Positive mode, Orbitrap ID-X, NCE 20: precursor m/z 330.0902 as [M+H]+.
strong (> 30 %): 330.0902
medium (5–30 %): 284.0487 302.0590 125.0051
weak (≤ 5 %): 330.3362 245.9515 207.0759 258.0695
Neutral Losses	C2H4 (ethylene) to 302.0590; C2H6O (ethanol) to 284.0487
Formula	C16H15N3O3S
Smiles	CCOC(=O)c1cnn2ccc(NC(=O)c3cc(C)cs3)cc12
